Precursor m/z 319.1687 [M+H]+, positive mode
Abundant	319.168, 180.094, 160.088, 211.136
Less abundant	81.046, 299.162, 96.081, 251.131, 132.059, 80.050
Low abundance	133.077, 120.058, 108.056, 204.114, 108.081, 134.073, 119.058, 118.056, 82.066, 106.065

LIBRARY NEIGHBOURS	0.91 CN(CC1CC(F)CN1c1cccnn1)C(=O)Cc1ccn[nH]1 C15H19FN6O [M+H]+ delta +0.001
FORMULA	C15H19FN6O
FRAGMENTS	299.162 C15H19N6O+; 211.136 C10H16FN4+; 180.094 C9H11FN3+
NEUTRAL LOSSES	FH (hydrogen fluoride) to 299.162
SMILES	CN(CC1CC(F)CN1c1cccnn1)C(=O)Cn1cccn1
INSTRUMENT	Bruker timsTOF Pro 2
COLLISION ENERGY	stepped 20/40/60 eV
CCS	167.1
